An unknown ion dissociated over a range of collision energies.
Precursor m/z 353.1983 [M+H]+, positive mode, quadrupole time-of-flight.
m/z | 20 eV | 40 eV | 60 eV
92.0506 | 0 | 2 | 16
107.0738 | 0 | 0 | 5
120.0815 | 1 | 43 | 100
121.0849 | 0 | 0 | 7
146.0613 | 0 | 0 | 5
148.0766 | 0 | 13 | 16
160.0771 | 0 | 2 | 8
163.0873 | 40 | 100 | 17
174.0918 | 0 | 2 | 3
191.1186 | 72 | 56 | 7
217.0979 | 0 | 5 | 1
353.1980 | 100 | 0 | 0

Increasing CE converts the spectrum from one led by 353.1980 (C20H25N4O2+) to one led by 120.0815 (C8H10N+).
Question: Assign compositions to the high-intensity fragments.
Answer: 191.1186 C11H15N2O+; 163.0873 C9H11N2O+; 148.0766 C9H10NO+; 120.0815 C8H10N+; 92.0506 C6H6N+
Question: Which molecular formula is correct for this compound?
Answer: C20H24N4O2
Question: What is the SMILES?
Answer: c1(C)cccnc1CCNC(=O)N1CC2CC(C1)c1cccc(=O)n1C2
